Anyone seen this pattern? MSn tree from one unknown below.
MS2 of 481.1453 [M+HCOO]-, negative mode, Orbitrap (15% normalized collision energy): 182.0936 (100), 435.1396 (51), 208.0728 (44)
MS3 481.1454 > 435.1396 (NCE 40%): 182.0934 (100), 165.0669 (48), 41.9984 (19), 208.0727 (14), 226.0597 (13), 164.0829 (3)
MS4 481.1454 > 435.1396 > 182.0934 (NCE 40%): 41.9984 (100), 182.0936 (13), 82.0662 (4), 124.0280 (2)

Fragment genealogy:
C20H20F3N6O5- -(CH2O2)-> C19H18F3N6O3- -(C11H6F3N3O)-> C8H12N3O2-
1. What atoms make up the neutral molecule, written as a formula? C19H19F3N6O3
2. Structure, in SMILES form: O=C(NCC1CCCC12NC(=O)NC2=O)Nc1ccn(-c2cccc(C(F)(F)F)c2)n1
